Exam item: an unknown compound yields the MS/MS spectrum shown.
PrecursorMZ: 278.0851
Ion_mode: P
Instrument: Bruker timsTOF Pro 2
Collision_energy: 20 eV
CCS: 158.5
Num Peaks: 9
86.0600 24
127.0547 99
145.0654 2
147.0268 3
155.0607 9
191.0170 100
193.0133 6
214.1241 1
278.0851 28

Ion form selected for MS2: [M+H]+. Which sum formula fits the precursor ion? C14H16NO3S+. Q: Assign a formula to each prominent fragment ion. 191.0170 C10H7O2S+; 127.0547 C10H7+; 86.0600 C4H8NO+. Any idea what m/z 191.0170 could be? C10H7O2S+. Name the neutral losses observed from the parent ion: C4H9NO (morpholine) to 191.0170. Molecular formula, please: C14H15NO3S. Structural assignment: O=S(=O)(c1ccc2ccccc2c1)N1CCOCC1.
